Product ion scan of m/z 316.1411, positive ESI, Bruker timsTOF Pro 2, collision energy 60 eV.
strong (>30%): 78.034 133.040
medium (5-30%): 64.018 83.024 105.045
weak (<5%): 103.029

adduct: [M+H]+
formula: C15H17N5O3
groups: amide, nitrile, morpholine
smiles: Cc1noc(C2CN(C(=O)c3ccc(C#N)n3C)CC(C)O2)n1
name: 1-methyl-5-[(2R,6R)-2-methyl-6-(3-methyl-1,2,4-oxadiazol-5-yl)morpholine-4-carbonyl]-1H-pyrrole-2-carbonitrile
